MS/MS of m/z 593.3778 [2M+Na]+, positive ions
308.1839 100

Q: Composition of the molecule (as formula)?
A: C15H27NO4
Q: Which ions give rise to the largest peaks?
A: 308.1839 C15H27NNaO4+
Q: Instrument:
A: Bruker timsTOF Pro 2
Q: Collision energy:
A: 40 eV
Q: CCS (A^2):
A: 248.6
